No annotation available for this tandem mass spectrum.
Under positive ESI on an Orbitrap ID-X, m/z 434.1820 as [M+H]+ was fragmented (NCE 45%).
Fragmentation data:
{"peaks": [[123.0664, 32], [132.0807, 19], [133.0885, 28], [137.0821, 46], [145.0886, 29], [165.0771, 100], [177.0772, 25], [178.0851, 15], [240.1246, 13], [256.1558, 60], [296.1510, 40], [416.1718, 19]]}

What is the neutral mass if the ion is [M+H]+? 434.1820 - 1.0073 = 433.1747 Da.
Note: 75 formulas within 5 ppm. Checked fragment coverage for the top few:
C21H25F2N5OS -0.1 ppm, 100%
C23H23N5O4 -0.6 ppm, 100%
C14H25FN9O4P -0.9 ppm, 100%
C18H24ClN9O2 +1.3 ppm, 100%
C17H24N9O3P +1.7 ppm, 100%
Coverage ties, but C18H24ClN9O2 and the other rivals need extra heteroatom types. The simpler C23H23N5O4 is right (-0.6 ppm; RDBE 15).
Observed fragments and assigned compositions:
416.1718 C23H22N5O3+, loss of water (H2O)
296.1510 C16H18N5O+, loss of C7H6O3
256.1558 C14H18N5+, loss of C9H6O4
177.0772 C8H9N4O+, loss of C15H15NO3
165.0771 C7H9N4O+, loss of C16H15NO3
145.0886 C10H11N+, loss of C13H13N4O4
137.0821 C6H9N4+, loss of C17H15NO4
133.0885 C9H11N+, loss of C14H13N4O4
123.0664 C5H7N4+, loss of C18H17NO4
Annotated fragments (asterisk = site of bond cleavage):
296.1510 *CC(=O)Nc1cc(N2CCN(c3ccccc3)CC2)ncn1
256.1558 *Nc1cc(N2CCN(c3ccccc3)CC2)ncn1
145.0886 *CCN(CC*)c1ccccc1
The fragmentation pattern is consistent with O=C(COc1ccc2c(c1)OCO2)Nc1cc(N2CCN(c3ccccc3)CC2)ncn1, formula C23H23N5O4.
